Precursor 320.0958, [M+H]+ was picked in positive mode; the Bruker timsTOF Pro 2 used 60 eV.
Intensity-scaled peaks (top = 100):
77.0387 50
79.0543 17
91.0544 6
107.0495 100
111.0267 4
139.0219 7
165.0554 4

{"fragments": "165.0554 C9H9O3+, 139.0219 C7H7OS+, 111.0267 C6H7S+, 107.0495 C7H7O+, 91.0544 C7H7+, 79.0543 C6H7+, 77.0387 C6H5+", "formula": "C16H17NO4S", "rdbe": "9", "smiles": "Cc1scc(C(=O)NCc2cccc(OCC(=O)O)c2)c1C"}
